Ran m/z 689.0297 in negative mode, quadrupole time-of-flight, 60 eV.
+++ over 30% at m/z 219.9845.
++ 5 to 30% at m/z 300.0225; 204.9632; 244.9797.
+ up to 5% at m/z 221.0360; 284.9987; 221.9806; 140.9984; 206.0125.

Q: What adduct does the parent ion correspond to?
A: [2M-H]-
Q: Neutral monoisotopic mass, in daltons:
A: 345.0186
Q: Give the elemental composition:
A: C12H12ClN3O5S
Q: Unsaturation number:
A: 8
Q: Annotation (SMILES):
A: COc1ccc(S(=O)(=O)Nc2cc(C(=O)O)n(C)n2)cc1Cl
Q: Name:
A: 3-(3-chloro-4-methoxybenzenesulfonamido)-1-methyl-1H-pyrazole-5-carboxylic acid
